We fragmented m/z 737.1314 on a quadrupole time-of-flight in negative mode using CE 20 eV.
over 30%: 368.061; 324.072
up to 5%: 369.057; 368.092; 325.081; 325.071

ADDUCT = [2M-H]-
NEUTRAL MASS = 369.0682
FORMULA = C16H16FNO6S
FRAGMENTS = 368.061 C16H15FNO6S-
